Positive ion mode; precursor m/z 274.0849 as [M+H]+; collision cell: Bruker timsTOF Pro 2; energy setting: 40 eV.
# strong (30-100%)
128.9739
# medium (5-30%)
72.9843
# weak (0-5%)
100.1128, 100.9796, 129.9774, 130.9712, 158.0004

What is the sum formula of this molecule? C12H16ClNO4
Structure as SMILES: CC(C)(C)CN(CC(=O)O)C(=O)c1ccc(Cl)o1
